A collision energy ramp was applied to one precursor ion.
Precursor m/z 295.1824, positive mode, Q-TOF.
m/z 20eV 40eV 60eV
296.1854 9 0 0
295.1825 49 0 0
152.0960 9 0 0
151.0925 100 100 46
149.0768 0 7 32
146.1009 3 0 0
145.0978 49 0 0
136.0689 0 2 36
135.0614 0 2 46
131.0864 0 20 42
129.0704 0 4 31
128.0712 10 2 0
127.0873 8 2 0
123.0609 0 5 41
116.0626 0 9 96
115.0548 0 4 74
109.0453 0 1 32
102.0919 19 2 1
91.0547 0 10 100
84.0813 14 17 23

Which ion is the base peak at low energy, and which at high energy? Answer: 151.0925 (C10H12F+) and 91.0547 (C7H7+), respectively.
Question: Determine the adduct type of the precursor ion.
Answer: [M+H]+
Question: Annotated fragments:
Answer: 151.0925 C10H12F+; 149.0768 C10H10F+; 145.0978 C6H13N2O2+; 136.0689 C9H9F+; 135.0614 C9H8F+; 128.0712 C6H10NO2+; 123.0609 C8H8F+; 115.0548 C9H7+
Question: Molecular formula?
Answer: C16H23FN2O2
Question: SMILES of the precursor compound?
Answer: N(C(=O)N1CCCC(O)C1)C(C)c1cc(C)c(F)c(C)c1
